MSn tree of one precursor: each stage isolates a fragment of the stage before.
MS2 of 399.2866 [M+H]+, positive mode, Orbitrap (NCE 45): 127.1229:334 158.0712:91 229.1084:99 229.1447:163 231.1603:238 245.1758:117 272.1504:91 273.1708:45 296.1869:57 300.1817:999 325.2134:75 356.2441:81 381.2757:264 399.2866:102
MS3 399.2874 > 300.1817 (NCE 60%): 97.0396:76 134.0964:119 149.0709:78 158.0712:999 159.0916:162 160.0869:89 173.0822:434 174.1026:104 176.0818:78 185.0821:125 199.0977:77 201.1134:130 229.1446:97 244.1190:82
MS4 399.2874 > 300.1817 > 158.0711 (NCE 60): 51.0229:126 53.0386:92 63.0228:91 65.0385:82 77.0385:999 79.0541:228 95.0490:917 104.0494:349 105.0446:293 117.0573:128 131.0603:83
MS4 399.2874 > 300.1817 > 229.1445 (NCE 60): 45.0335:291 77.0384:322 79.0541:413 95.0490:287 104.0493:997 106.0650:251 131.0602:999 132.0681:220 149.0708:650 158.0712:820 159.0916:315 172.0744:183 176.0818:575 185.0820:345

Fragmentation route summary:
C22H35N6O+ -(C6H13N)-> C16H22N5O+ -(C7H14N2O)-> C9H8N3+
C22H35N6O+ -(C6H13N)-> C16H22N5O+ -(C3H5NO)-> C13H17N4+
Deduce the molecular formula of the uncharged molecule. C22H34N6O
Write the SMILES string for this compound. C1CN(C(=O)c2nc(N(CC)CC)c3c(C)cc(C)nc3n2)CCN1CC(C)C
Annotated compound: N,N-DIETHYL-5,7-DIMETHYL-2-[4-(2-METHYLPROPYL)PIPERAZINE-1-CARBONYL]PYRIDO[2,3-D]PYRIMIDIN-4-AMINE
